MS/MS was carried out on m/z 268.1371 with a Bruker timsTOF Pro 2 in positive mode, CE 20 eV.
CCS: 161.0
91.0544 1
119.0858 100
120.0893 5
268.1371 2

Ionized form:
[M+H]+
Theoretical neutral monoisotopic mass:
267.1293
Suggest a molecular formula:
C14H21NO2S
Which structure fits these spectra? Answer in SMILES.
Cc1ccc(C)c(CN(C)C2CCS(=O)(=O)C2)c1
